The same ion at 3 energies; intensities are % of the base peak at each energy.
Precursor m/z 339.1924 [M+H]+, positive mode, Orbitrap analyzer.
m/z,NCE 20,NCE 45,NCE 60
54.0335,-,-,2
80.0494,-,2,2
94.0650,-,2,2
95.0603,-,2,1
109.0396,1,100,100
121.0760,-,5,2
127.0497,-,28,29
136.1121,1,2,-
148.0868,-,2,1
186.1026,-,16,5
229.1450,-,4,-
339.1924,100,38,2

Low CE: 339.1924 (C18H23N6O+) most intense. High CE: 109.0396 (C5H5N2O+) most intense.
Q: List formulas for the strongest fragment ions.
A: 186.1026 C11H12N3+, 109.0396 C5H5N2O+
Q: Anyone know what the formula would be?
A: C18H22N6O
Q: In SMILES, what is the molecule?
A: Cn1ccc(C(=O)N2CC3CN(c4ccc(C5CC5)nn4)CC3C2)n1
